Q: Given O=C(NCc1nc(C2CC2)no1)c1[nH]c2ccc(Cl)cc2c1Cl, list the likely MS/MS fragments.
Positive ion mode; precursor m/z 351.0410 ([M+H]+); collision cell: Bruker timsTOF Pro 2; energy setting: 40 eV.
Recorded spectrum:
156.961 8
183.972 38 C8H4Cl2N+
211.967 100 C9H4Cl2NO+
Collision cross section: 182.7
